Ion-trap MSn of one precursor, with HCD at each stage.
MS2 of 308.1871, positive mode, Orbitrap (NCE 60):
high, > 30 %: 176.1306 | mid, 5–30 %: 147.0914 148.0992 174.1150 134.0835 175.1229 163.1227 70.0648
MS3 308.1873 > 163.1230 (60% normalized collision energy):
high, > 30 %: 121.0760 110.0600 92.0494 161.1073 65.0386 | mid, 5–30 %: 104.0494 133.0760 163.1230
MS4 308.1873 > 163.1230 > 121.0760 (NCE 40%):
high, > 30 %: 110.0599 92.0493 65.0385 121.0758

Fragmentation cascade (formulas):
C18H22N5+ -(C8H7N3)-> C10H15N2+ -(C3H6)-> C7H9N2+
Q: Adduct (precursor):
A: [M+H]+
Q: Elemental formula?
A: C18H21N5
Q: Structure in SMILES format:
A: Cc1cc(CNc2ccc(C)c(C#N)n2)cc(N2CCCC2)n1
Q: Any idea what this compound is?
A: 3-methyl-6-({[2-methyl-6-(pyrrolidin-1-yl)pyridin-4-yl]methyl}amino)pyridine-2-carbonitrile
